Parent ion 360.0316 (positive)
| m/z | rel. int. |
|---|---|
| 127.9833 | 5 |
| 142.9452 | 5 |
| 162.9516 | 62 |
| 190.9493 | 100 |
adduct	[M+H]+
candidate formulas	C10H15FNO8PS (+0.9 ppm), C14H12Cl2FN3O3 (+1.0 ppm), C12H8ClF2N5O4 (+2.9 ppm), C17H8ClF2N3O2 (-8.3 ppm); 142 CHNOPSFCl formulas within 10 ppm
formula	C14H12Cl2FN3O3
fragments	162.9516 C6H2Cl2F+, 142.9452 C6HCl2+
name	(3R,5R)-1-(2,4-dichloro-5-fluorobenzoyl)-5-(5-methyl-1,3,4-oxadiazol-2-yl)pyrrolidin-3-ol
smiles	Cc1nnc(C2CC(O)CN2C(=O)c2cc(F)c(Cl)cc2Cl)o1
instrument	Bruker timsTOF Pro 2
collision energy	60 eV
ccs	174.6
